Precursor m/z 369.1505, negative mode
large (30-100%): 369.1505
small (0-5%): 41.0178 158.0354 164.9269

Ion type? [M-H]-. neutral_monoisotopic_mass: 370.1576. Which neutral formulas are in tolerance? C18H22N6OS (+0.5 ppm), C10H23F5N6OS (+1.0 ppm), C17H23F5O3 (+2.8 ppm), C12H25Cl2FN8 (+3.9 ppm); 42 CHNOPSFCl formulas within 5 ppm. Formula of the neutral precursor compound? C18H22N6OS. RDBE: 11. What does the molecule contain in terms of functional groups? amide, piperazine, thiophene, pyrazole, pyrimidine. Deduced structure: CC(C)(C)c1[nH]ncc1C(=O)N1CCN(c2ncnc3sccc23)CC1. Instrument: Orbitrap ID-X. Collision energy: NCE 20.
